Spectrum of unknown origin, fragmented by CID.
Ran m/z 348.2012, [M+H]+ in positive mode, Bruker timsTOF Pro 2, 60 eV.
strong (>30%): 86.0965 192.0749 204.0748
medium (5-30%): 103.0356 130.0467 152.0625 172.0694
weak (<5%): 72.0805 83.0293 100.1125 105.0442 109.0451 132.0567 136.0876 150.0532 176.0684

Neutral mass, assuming [M+H]+: 348.2012 - 1.0073 = 347.1939 Da.
Q: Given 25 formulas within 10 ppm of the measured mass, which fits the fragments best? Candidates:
C15H24F3N5O +1.8 ppm, 100%
C18H23F2N5 +5.1 ppm, 98%
C17H25N5O3 -5.2 ppm, 96%
C15H30ClN5S +8.3 ppm, 83%
The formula C15H24F3N5O best accounts for the observed fragments, at +1.8 ppm and RDBE 5.
With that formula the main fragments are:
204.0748 C8H9F3N3+, loss of C7H16N2O
192.0749 C7H9F3N3+, loss of C8H16N2O
103.0356 C5H5F2+, loss of C10H20FN5O
86.0965 C5H12N+, loss of C10H13F3N4O
72.0805 C4H10N+, loss of C11H15F3N4O
Annotated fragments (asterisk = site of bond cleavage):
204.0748 *Cc1nnc2n1CC(C(F)(F)F)CC2
192.0749 *c1nnc2n1CC(C(F)(F)F)CC2
72.0805 *N(CC)CC
Compound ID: N,N-diethyl-2-({[6-(trifluoromethyl)-5H,6H,7H,8H-[1,2,4]triazolo[4,3-a]pyridin-3-yl]methyl}amino)propanamide; molecular formula C15H24F3N5O; SMILES c12nnc(CNC(C)C(=O)N(CC)CC)n1CC(C(F)(F)F)CC2
